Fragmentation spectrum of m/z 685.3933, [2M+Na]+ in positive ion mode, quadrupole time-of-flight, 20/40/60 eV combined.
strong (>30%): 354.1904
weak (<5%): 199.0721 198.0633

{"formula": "C17H25N5O2", "groups": "amide, secondary amine, pyridine, piperidine, pyrazole", "smiles": "Cc1cc(C)c2c(OCC(=O)N(C)C3CCNCC3)nn(C)c2n1"}
